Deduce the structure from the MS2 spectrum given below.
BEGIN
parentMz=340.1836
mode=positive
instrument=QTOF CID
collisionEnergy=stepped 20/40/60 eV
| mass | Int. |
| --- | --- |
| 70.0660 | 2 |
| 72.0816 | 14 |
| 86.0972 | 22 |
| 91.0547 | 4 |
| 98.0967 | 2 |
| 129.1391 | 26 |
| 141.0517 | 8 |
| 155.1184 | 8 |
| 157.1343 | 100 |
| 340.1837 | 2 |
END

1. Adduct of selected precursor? [M+H]+
2. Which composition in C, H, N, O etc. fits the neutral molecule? C17H23F2N3O2
3. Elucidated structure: c1cc(C(F)F)ccc1CNC(=O)N1CCCN(CCC)C(=O)C1
